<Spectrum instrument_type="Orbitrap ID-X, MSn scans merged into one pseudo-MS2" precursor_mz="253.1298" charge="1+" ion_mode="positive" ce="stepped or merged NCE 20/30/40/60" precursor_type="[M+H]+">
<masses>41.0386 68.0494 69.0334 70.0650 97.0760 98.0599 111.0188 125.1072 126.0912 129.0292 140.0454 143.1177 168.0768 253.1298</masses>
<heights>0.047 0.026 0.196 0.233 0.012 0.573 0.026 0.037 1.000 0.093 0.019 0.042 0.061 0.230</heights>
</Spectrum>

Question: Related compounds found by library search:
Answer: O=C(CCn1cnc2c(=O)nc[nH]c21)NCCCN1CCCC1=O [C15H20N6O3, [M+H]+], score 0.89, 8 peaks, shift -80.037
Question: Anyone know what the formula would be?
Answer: C11H16N4O3
Question: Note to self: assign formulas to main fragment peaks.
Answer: 126.0912 C7H12NO+, 98.0599 C5H8NO+, 70.0650 C4H8N+
Question: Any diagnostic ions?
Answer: 70.0650 = pyrrolinium (proline/pyrrolidine immonium)
Question: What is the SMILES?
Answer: O=C1CC(C(=O)NCCCN2CCCC2=O)=NN1
